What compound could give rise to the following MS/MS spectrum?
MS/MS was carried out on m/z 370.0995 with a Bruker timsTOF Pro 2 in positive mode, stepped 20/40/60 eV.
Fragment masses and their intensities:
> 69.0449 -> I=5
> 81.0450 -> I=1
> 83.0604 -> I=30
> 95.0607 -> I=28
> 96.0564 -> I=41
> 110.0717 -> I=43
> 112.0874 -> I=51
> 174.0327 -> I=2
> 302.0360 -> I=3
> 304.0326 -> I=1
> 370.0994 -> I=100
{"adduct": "[M+H]+", "formula": "C16H20ClN3O3S", "groups": "sulfonamide; benzene ring; imidazole; aryl chloride", "smiles": "Cn1cncc1CNS(=O)(=O)c1cc(Cl)ccc1OCCC1CC1"}
